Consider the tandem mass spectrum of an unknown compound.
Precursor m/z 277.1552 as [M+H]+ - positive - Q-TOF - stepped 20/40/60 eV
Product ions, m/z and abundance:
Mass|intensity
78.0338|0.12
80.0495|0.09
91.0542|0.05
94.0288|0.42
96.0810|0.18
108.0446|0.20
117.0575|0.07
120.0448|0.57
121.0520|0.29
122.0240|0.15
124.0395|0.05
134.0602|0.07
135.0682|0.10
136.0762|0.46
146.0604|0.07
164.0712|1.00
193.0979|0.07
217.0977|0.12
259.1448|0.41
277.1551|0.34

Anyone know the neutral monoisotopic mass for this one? 276.1474. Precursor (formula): C15H21N2O3+. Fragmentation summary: 259.1448 C15H19N2O2+, 164.0712 C9H10NO2+, 136.0762 C8H10NO+, 120.0448 C7H6NO+, 94.0288 C5H4NO+. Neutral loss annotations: H2O (water) to 259.1448. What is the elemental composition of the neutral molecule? C15H20N2O3. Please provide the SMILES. CCCOc1cccnc1C(=O)N1CC(O)C2(CC2)C1.
